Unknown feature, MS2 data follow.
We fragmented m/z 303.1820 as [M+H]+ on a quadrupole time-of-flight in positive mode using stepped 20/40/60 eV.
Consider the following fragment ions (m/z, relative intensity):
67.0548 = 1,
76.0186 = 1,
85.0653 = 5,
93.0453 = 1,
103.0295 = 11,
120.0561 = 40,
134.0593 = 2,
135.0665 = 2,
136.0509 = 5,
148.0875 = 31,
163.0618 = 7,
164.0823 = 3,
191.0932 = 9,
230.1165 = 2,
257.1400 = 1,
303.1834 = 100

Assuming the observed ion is [M+H]+, M is 303.1820 - 1.0073 = 302.1747 Da.
Formula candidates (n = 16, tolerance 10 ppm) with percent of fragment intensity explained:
C9H22N10S -0.8 ppm, 91%
C16H22N4O2 +1.5 ppm, 100%
C14H27N2O3P -4.0 ppm, 87%
C14H21F3N4 +9.6 ppm, 91%
Preferred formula C16H22N4O2 -- +1.5 ppm, RDBE 8, strongest fragment support.
Here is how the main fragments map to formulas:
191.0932 C9H11N4O+, loss of C7H12O
163.0618 C7H7N4O+, loss of C9H16O
120.0561 C6H6N3+, loss of C10H17NO2
103.0295 C6H3N2+, loss of C10H20N2O2
85.0653 C5H9O+, loss of C11H14N4O
Suggested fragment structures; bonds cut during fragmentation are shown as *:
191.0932 *c1nc(-c2ccc(NCC)nc2)no1
163.0618 *Nc1ccc(-c2noc(*)n2)cn1
103.0295 *CNc1ccc(*)cn1
85.0653 *OC1(*)CCCC1
We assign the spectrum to 5-[5-(1-ethoxycyclopentyl)-1,2,4-oxadiazol-3-yl]-N-ethylpyridin-2-amine, formula C16H22N4O2, SMILES CCNc1ccc(-c2noc(C3(OCC)CCCC3)n2)cn1.
Some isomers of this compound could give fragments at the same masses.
